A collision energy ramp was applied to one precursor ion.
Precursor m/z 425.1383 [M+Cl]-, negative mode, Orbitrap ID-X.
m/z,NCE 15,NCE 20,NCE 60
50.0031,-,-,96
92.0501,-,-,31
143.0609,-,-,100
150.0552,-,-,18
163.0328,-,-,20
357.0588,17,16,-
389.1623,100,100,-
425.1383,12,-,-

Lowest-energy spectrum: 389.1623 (C22H21N4O3-) on top. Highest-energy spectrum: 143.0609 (C9H7N2-) on top.
Fragmentation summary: 389.1623 C22H21N4O3-, 143.0609 C9H7N2-, 50.0031 C3N-. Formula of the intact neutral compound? C22H22N4O3. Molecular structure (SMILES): Cc1c(NC(=O)c2cnn(-c3ccccc3)c2)cccc1C(=O)N1CCOCC1.
